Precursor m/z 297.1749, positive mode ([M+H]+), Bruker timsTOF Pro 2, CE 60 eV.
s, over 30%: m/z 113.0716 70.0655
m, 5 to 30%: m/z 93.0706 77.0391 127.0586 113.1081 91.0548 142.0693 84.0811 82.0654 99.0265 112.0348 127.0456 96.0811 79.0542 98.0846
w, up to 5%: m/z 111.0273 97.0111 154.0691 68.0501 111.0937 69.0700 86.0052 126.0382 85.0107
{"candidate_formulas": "C14H24N4OS (+1.8 ppm), C13H26ClFN2O2 (+3.2 ppm), C10H24N4O6 (-6.6 ppm), C14H21FN4O2 (+9.4 ppm); 18 CHNOPSFCl formulas within 10 ppm", "formula": "C14H24N4OS", "fragments": "142.0693 C7H12NS+, 113.1081 C6H13N2+, 113.0716 C5H9N2O+, 84.0811 C5H10N+, 70.0655 C4H8N+", "rdbe": "5", "groups": "tertiary amine; urea; thiazole", "name": "4-[(5-tert-butyl-1,3-thiazol-2-yl)methyl]-1,4-diazepane-1-carboxamide", "smiles": "CC(C)(C)c1cnc(CN2CCCN(C(N)=O)CC2)s1"}
